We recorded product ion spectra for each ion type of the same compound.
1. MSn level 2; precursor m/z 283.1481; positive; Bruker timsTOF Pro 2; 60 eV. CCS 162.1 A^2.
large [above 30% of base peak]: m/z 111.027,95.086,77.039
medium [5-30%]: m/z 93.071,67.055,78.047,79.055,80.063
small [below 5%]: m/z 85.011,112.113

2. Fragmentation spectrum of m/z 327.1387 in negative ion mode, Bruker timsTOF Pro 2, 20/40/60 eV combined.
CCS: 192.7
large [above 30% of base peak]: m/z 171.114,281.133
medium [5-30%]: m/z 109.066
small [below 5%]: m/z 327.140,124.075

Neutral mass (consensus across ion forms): 282.1408 from 283.1481 as [M+H]+, 282.1405 from 327.1387 as [M+HCOO]-
Q: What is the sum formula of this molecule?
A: C14H22N2O2S
Q: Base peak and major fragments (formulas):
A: from the [M+HCOO]- precursor, 281.133 C14H21N2O2S-; 171.114 C8H15N2O2-; 124.075 C7H10NO-; 109.066 C7H9O-
Q: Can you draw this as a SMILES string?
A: O=C(NCCc1cccs1)NC1CCCCC1CO
Q: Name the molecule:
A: 1-[2-(hydroxymethyl)cyclohexyl]-3-[2-(thiophen-2-yl)ethyl]urea
